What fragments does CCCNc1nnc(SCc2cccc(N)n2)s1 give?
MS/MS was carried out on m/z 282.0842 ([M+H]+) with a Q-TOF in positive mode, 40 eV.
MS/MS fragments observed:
[144.0597, 0.13] [139.0331, 1.00] [122.0064, 0.05] [108.0688, 0.23] [107.0611, 0.20] [102.0124, 0.07] [95.0610, 0.07] [80.0504, 0.17]
Collision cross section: 163.9
